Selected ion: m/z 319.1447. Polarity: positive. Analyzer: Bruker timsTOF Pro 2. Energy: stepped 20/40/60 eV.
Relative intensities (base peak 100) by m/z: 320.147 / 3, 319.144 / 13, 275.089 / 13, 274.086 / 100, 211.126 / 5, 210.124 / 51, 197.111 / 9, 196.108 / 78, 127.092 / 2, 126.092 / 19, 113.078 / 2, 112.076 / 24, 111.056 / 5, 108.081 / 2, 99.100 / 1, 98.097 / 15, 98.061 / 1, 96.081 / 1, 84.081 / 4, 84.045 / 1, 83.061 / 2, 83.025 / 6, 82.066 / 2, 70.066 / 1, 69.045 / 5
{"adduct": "[M+H]+", "formula": "C12H22N4O4S", "smiles": "Cc1noc(C2CN(CCS(=O)(=O)N(C)C)CC(C)O2)n1", "name": "N,N-dimethyl-2-[(2R,6R)-2-methyl-6-(3-methyl-1,2,4-oxadiazol-5-yl)morpholin-4-yl]ethane-1-sulfonamide"}
